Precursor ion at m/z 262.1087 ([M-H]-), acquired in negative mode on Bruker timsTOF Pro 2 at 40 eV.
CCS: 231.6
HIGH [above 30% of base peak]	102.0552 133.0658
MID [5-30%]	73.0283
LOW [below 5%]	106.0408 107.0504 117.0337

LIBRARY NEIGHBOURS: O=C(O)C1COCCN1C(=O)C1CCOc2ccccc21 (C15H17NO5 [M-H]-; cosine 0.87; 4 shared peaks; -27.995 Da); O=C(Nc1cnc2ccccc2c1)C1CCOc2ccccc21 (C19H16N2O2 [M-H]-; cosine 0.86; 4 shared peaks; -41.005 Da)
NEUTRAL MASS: 263.1158
FORMULA: C14H17NO4
FRAGMENTS: 133.0658 C9H9O-, 117.0337 C8H5O-, 102.0552 C4H8NO2-, 73.0283 C3H5O2-
GROUPS: carboxylic acid, amide, benzene ring
SMILES: CC(CNC(=O)C1CCOc2ccccc21)C(=O)O
